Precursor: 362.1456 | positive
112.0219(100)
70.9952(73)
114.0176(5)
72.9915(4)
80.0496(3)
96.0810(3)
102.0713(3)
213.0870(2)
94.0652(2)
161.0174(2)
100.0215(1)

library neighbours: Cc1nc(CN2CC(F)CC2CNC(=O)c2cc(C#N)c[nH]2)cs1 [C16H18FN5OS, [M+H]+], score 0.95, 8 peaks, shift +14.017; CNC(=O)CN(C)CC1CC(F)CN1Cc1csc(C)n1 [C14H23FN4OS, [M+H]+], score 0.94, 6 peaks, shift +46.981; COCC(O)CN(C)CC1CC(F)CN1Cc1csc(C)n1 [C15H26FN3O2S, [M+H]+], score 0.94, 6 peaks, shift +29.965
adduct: [M+H]+
candidate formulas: C11H19F4N5O4 (+2.8 ppm), C17H20FN5OS (+2.9 ppm), C11H22F3N5O3S (-3.4 ppm), C21H22ClF2N (-7.1 ppm), C17H17F2N5O2 (+9.1 ppm); 76 CHNOPSFCl formulas within 10 ppm
formula: C17H20FN5OS
fragments: 112.0219 C5H6NS+; 80.0496 C5H6N+
groups: amide, tertiary amine, nitrile, pyrrolidine, thiazole
smiles: Cc1nc(CN2CC(F)CC2CN(C)C(=O)c2cc(C#N)c[nH]2)cs1
instrument: Bruker timsTOF Pro 2
collision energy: 60 eV
ccs: 185.8
